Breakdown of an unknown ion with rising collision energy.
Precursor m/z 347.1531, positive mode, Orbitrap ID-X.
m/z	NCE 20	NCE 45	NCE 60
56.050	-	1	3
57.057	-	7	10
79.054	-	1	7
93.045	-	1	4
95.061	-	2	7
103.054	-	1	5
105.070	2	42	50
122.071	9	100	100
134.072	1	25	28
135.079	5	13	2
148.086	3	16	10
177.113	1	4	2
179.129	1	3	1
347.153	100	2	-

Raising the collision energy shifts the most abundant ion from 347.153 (C17H23N4O2S+) to 122.071 (C6H8N3+).
- Adduct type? [M+H]+
- What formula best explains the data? C17H22N4O2S
- In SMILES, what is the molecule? Cc1ccc(N2CC(N(C)S(=O)(=O)CCc3ccccc3)C2)nn1
